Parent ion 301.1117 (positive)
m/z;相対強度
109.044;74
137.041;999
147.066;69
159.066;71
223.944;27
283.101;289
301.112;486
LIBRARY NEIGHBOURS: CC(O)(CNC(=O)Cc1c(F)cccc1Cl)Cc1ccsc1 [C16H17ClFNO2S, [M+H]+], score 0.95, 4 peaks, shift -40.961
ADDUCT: [M+H]+
FORMULA: C15H16N4OS
FRAGMENTS: 283.101 C15H15N4S+; 159.066 C8H7N4+; 147.066 C7H7N4+; 137.041 C8H9S+
SMILES: CC(O)(CNc1ncnc2cnccc12)Cc1ccsc1
INSTRUMENT: Orbitrap ID-X
COLLISION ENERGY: NCE 20%
